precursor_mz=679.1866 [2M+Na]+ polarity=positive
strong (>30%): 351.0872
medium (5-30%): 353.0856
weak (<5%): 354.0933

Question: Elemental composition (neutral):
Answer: C18H17ClN2O2
Question: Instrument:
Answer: Bruker timsTOF Pro 2
Question: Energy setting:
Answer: 20 eV
Question: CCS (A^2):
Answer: 247.2
